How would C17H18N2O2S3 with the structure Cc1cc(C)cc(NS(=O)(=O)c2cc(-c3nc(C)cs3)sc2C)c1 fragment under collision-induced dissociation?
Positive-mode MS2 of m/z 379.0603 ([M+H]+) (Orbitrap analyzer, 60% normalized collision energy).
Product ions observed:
strong (>30%): 121.0886 149.0294 179.9938 194.0094 195.0172
medium (5-30%): 93.0699 106.0651 120.0808 150.0372 160.0217 162.0374 174.0375 181.0196 210.0046
weak (<5%): 72.0028 124.0218 148.0217 151.0452 167.9938 182.0095
